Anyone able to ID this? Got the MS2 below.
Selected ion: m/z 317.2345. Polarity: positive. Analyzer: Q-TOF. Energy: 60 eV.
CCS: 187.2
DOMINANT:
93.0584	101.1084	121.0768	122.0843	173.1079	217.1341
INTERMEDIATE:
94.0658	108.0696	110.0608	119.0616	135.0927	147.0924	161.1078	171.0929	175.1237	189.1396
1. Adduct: [M+H]+
2. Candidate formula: C18H28N4O
3. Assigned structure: Cc1cc(N2CCC(CC(=O)N3CCN(C)CC3)CC2)ccn1
